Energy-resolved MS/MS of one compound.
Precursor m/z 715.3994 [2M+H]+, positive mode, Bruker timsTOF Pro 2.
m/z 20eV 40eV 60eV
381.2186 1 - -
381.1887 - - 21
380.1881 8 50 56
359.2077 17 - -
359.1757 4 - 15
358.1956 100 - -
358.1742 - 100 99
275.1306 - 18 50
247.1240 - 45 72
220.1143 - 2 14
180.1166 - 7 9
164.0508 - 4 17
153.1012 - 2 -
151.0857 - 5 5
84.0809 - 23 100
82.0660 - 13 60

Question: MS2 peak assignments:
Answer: 275.1306 C14H16FN4O+, 164.0508 C9H7FNO+, 84.0809 C5H10N+, 82.0660 C5H8N+
Question: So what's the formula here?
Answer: C19H24FN5O
Question: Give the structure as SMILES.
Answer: CC1CCN(C(=O)c2cn(C3CCNCC3)nn2)C1c1cccc(F)c1
Question: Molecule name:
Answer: 4-{4-[2-(3-fluorophenyl)-3-methylpyrrolidine-1-carbonyl]-1H-1,2,3-triazol-1-yl}piperidine
